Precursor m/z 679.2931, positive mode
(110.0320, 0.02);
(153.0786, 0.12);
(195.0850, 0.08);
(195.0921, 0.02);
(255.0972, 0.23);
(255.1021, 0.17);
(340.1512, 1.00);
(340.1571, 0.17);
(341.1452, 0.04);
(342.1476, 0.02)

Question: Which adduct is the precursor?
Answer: [2M+H]+
Question: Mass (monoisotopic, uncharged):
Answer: 339.1444
Question: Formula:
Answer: C16H17N7O2
Question: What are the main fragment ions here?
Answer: 340.1512 C16H18N7O2+, 153.0786 C6H9N4O+
Question: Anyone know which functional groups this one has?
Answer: amide, benzene ring, morpholine
Question: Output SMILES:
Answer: Cn1cnc(C(=O)N2CCOCC2c2ncnn2-c2ccccc2)n1
Question: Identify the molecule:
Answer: 4-(1-methyl-1H-1,2,4-triazole-3-carbonyl)-3-(1-phenyl-1H-1,2,4-triazol-5-yl)morpholine
Question: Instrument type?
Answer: Bruker timsTOF Pro 2
Question: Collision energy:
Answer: 40 eV
Question: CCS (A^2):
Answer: 248.3
